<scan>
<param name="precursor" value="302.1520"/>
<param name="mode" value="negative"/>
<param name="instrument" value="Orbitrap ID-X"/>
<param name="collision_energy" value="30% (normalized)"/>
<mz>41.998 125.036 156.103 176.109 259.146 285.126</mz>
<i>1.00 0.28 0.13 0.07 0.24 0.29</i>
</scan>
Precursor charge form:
[M-H]-
Which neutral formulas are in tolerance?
C15H26ClNO3 (-2.8 ppm), C16H21N3O3 (+3.2 ppm), C10H23F2N3O5 (-4.3 ppm); 10 CHNOPSFCl formulas within 5 ppm
Composition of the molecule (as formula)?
C16H21N3O3
Top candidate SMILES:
NC(=O)NC1(C(=O)N2CCC(c3ccc(O)cc3)CC2)CC1
